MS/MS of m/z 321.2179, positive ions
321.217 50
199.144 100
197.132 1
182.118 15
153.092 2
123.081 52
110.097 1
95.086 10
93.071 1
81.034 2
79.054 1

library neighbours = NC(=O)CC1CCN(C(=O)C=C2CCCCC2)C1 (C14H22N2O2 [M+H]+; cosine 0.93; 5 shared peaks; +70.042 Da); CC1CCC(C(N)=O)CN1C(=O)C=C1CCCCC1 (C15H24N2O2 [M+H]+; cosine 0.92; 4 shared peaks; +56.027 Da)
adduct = [M+H]+
formula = C18H28N2O3
precursor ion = C18H29N2O3+
fragments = 199.144 C10H19N2O2+; 182.118 C10H16NO2+; 123.081 C8H11O+; 95.086 C7H11+
groups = amide, piperidine
smiles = C1CN(C(=O)C=C2CCCCC2)CCC1C1OCCC1C(N)=O
name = (2R,3S)-2-[1-(2-cyclohexylideneacetyl)piperidin-4-yl]oxolane-3-carboxamide
instrument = Bruker timsTOF Pro 2
collision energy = stepped 20/40 eV
ccs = 181.2
